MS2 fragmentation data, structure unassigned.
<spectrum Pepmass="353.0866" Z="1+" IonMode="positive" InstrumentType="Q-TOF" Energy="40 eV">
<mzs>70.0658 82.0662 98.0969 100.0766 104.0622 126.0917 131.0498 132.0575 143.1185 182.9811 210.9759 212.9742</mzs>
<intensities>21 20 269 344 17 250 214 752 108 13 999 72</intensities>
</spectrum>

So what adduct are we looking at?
[M+H]+
Proposed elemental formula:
C16H21BrN2O2
Functional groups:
amide; secondary amine; benzene ring; piperidine; aryl bromide
What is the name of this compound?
N-(6-bromo-3,4-dihydro-2H-1-benzopyran-4-yl)-2-methylpiperidine-3-carboxamide
Resolved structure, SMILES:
CC1NCCCC1C(=O)NC1CCOc2ccc(Br)cc21
